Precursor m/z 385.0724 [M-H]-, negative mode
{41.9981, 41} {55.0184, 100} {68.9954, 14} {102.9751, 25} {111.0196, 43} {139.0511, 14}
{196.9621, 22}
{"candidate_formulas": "C17H20Cl2N2O4 (-0.9 ppm), C23H14O6 (+1.7 ppm), C17H15F4N2O2P (-2.7 ppm); 98 CHNOPSFCl formulas within 5 ppm", "formula": "C17H20Cl2N2O4", "fragments": "139.0511 C6H7N2O2-; 55.0184 C3H3O-; 41.9981 CNO-", "smiles": "COC(=O)C(C)CNC(=O)C1CCCN1C(=O)c1cc(Cl)cc(Cl)c1", "name": "methyl 3-{[1-(3,5-dichlorobenzoyl)pyrrolidin-2-yl]formamido}-2-methylpropanoate", "instrument": "Orbitrap ID-X", "collision_energy": "NCE 60"}
